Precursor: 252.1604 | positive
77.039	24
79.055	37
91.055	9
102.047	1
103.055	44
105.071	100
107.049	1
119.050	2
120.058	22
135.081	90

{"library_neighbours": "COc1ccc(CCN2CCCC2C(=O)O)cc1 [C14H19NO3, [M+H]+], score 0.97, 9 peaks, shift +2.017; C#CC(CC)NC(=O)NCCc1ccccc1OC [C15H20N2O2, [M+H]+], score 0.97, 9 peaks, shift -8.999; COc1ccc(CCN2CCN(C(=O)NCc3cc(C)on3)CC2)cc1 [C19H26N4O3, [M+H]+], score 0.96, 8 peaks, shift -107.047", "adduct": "[M+H]+", "candidate_formulas": "C7H21N7OS (+1.2 ppm), C14H21NO3 (+3.9 ppm), C9H22ClN5O (+7.3 ppm), C8H22N5O2P (+8.0 ppm); 8 CHNOPSFCl formulas within 10 ppm", "formula": "C14H21NO3", "fragments": "135.081 C9H11O+; 105.071 C8H9+; 103.055 C8H7+", "rdbe": "5", "smiles": "CCCN(CCc1ccc(OC)cc1)CC(=O)O", "instrument": "Bruker timsTOF Pro 2", "collision_energy": "40 eV", "ccs": "157.7"}
